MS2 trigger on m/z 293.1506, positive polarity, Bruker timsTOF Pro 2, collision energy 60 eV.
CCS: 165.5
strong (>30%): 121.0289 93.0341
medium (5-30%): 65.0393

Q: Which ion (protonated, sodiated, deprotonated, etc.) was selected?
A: [M+H]+
Q: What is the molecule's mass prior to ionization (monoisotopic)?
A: 292.1423
Q: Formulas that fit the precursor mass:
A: C8H17F5N6 (-0.6 ppm), C13H25FN2S2 (-3.4 ppm), C15H20N2O4 (+3.5 ppm); 24 CHNOPSFCl formulas within 10 ppm
Q: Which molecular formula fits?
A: C15H20N2O4
Q: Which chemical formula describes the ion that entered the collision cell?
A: C15H21N2O4+
Q: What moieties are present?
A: amide; benzene ring
Q: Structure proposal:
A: O(CC(N)=O)c1ccccc1C(=O)N1CCOCC(C)C1
